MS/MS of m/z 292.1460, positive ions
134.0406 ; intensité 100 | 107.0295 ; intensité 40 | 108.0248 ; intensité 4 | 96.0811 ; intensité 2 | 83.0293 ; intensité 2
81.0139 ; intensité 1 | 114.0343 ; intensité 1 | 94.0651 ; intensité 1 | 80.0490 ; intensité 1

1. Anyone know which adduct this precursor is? [M+H]+
2. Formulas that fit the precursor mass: C7H20ClF2N7O (+0.5 ppm), C15H18FN3O2 (+1.4 ppm), C15H21N3OS (-6.2 ppm); 18 CHNOPSFCl formulas within 10 ppm
3. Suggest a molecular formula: C15H18FN3O2
4. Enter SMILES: N#Cc1ccc(CN2CCCC(O)(CC(N)=O)C2)c(F)c1
5. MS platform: Bruker timsTOF Pro 2
6. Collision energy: 60 eV
7. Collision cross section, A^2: 167.4
